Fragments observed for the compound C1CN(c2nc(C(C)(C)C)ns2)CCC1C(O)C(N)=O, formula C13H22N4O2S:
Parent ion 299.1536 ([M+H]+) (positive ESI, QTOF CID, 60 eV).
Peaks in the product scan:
254.132	52 C12H20N3OS+
239.108	52
238.102	100 C11H16N3OS+
224.085	86 C10H14N3OS+
211.078	37
168.060	48 C7H10N3S+
143.064	41 C6H11N2S+
114.037	73
96.081	32 C6H10N+
84.081	74 C5H10N+
82.065	72 C5H8N+
80.050	44 C5H6N+
Ion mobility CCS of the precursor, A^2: 172.8
